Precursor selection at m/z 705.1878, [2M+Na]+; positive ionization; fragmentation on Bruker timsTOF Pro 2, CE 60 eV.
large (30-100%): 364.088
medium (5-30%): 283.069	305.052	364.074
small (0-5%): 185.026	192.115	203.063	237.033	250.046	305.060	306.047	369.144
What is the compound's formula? C15H14F3N3O3
Index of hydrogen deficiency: 9
What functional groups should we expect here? amide; benzene ring; trifluoromethyl
State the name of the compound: (2R)-N-methyl-2-({5-[2-(trifluoromethyl)phenyl]-1,2-oxazol-3-yl}formamido)propanamide
Inferred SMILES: CNC(=O)C(C)NC(=O)c1cc(-c2ccccc2C(F)(F)F)on1
